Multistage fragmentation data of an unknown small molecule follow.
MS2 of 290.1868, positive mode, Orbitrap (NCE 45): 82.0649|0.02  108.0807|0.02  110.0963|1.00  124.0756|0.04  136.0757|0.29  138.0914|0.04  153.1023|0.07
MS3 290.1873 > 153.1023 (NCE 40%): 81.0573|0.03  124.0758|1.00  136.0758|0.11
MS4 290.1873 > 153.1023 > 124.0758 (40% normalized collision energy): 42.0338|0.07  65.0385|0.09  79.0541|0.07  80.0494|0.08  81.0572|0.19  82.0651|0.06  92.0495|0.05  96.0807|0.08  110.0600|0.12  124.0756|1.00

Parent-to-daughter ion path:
C16H24N3O2+ -(C8H11NO)-> C8H13N2O+ -(CH3N)-> C7H10NO+
adduct: [M+H]+
formula: C16H23N3O2
smiles: COc1cc(CCNC(=O)C23CCCC2NCC3)ccn1
name: rac-(3aR,6aS)-N-[2-(2-methoxypyridin-4-yl)ethyl]-octahydrocyclopenta[b]pyrrole-3a-carboxamide
